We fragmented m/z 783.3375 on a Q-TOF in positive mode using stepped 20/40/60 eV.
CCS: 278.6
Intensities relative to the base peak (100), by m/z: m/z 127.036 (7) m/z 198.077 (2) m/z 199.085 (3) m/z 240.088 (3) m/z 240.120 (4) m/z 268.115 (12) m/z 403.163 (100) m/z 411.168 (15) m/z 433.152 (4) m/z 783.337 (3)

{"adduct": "[2M+Na]+", "formula": "C22H24N2O4", "fragments": "403.163 C22H24N2NaO4+", "smiles": "CC1(C)Cc2cccc(OCC(=O)Nc3cccc(N4CCCC4=O)c3)c2O1", "name": "2-[(2,2-dimethyl-2,3-dihydro-1-benzofuran-7-yl)oxy]-N-[3-(2-oxopyrrolidin-1-yl)phenyl]acetamide"}
